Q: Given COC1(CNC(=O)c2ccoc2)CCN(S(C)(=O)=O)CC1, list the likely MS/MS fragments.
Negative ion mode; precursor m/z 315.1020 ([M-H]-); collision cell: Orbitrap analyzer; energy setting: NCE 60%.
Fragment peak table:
78.9852 100 CH3O2S-
93.9961 90 CH4NO2S-
63.9618 59 O2S-
67.0183 17 C4H3O-
41.9980 13 CNO-
110.0246 7 C5H4NO2-
